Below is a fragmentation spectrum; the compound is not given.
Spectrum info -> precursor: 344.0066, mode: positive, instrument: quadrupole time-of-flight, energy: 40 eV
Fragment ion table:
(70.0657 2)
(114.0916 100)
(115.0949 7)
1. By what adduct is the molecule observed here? [M+H]+
2. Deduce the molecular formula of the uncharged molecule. C12H14BrN3O2S
3. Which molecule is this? 2-({[3-(4-bromothiophen-2-yl)-1,2,4-oxadiazol-5-yl]methyl}(prop-2-en-1-yl)amino)ethan-1-ol
4. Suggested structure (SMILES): C=CCN(CCO)Cc1nc(-c2cc(Br)cs2)no1
